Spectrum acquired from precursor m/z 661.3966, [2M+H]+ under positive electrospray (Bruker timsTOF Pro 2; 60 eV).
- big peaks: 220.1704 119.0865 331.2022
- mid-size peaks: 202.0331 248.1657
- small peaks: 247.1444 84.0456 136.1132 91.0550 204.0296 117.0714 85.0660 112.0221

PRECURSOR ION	C38H53N4O6+
FORMULA	C19H26N2O3
RDBE	8
SMILES	Cc1ccc(CCN(CC2CCCO2)C(=O)C2CCC(=O)N2)cc1
NAME	N-[2-(4-methylphenyl)ethyl]-5-oxo-N-[(oxolan-2-yl)methyl]pyrrolidine-2-carboxamide
